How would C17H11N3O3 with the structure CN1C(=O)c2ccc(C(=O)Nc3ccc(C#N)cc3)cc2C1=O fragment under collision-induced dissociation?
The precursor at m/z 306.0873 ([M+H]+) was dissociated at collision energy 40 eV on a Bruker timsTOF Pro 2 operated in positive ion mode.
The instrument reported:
# +++ [above 30% of base peak]
103.018 / 160.040 / 188.035
# + [below 5%]
74.014 / 75.025 / 162.054 / 178.052
